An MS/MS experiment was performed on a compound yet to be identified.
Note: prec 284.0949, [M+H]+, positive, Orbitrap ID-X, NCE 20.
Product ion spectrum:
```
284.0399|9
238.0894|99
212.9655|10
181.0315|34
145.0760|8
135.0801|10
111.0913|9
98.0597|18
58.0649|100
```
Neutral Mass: 283.0878
Precursor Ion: C13H18NO4S+
Formula: C13H17NO4S
Rdbe: 6
Smiles: CC(C(=O)O)N(C)S(=O)(=O)c1ccc2c(c1)CCC2
